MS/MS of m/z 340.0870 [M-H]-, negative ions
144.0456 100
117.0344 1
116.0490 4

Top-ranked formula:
C16H15N5O2S
Substructures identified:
amide; benzene ring
Top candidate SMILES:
N(C(=O)c1nn(-c2ccccc2)ccc1=O)c1nnc(CCC)s1
Which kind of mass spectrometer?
Bruker timsTOF Pro 2
Energy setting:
40 eV
CCS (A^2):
192.7
